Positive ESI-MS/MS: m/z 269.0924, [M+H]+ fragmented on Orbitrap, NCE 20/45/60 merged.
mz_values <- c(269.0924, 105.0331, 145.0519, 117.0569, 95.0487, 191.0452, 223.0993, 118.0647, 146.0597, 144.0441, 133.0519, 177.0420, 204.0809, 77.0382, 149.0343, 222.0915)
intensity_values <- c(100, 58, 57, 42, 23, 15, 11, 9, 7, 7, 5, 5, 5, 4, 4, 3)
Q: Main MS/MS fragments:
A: 223.0993 C15H13NO+, 191.0452 C9H7N2O3+, 145.0519 C9H7NO+, 117.0569 C8H7N+, 105.0331 C7H5O+
Q: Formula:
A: C15H12N2O3
Q: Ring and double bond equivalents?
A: 11
Q: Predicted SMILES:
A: O=C(C=CNc1cccc([N+](=O)[O-])c1)c1ccccc1
